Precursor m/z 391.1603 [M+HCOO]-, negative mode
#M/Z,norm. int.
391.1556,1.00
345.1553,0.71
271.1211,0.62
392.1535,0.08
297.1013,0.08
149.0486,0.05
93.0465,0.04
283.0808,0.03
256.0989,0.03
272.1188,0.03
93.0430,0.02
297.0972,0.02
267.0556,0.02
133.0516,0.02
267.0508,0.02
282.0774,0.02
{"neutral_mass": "346.1617", "candidate_formulas": "C15H21F3N4O2 (+1.3 ppm), C10H19FN10O3 (-1.3 ppm), C11H28FN4O3PS (+5.0 ppm); 59 CHNOPSFCl formulas within 10 ppm", "formula": "C15H21F3N4O2", "neutral_losses": "CH2O2 (formic acid from the adduct) to 345.1553", "smiles": "O=C(NCc1ccc(OCC(F)(F)F)nc1)NCC1CCNCC1", "instrument": "Bruker timsTOF Pro 2", "collision_energy": "20 eV", "ccs": "196.6"}
